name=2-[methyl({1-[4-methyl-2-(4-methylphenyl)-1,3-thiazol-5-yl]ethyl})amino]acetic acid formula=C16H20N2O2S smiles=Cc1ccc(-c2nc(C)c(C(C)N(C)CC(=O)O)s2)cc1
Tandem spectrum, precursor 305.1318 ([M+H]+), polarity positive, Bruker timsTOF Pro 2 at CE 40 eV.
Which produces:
above 30% of base peak | 190.0693 [C11H12NS+]
5-30% | 116.0713 [C5H10NO2+] 118.0659 192.0661
below 5% | 73.0109 88.0763 [C4H10NO+]
CCS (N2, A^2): 173.9
